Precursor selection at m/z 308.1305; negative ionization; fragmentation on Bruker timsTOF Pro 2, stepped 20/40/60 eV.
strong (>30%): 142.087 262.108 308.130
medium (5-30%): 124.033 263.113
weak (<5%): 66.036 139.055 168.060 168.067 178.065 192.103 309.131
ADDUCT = [M-H]-
FORMULA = C16H20FNO4
SMILES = COc1ccc(CC(=O)NC2CCC(C(=O)O)CC2)cc1F
